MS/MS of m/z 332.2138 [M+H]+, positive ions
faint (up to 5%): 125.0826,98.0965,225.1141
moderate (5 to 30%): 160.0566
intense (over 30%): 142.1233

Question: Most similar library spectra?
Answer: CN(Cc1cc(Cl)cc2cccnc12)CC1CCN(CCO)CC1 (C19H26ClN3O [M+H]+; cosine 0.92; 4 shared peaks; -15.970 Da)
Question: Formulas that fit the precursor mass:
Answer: C21H30ClN (-0.5 ppm), C19H26FN3O (+1.6 ppm), C16H27F2N3O2 (-1.8 ppm), C19H29N3S (-5.1 ppm); 16 CHNOPSFCl formulas within 10 ppm
Question: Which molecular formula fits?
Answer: C19H26FN3O
Question: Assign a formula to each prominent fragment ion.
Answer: 160.0566 C10H7FN+; 142.1233 C8H16NO+; 125.0826 C7H11NO+; 98.0965 C6H12N+
Question: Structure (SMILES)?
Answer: CN(Cc1ccc(F)c2cccnc12)CC1CCN(CCO)CC1
Question: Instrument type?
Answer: Bruker timsTOF Pro 2
Question: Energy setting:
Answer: 40 eV
Question: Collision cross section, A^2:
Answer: 176.7
